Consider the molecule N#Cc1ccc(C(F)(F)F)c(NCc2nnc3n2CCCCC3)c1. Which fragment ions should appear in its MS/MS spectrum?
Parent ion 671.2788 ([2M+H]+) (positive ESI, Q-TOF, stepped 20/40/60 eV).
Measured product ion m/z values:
Big peaks: 336.1436
Mid-size peaks: 150.1025, 316.1369
Small peaks: 138.1028, 671.2809
CCS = 236.3
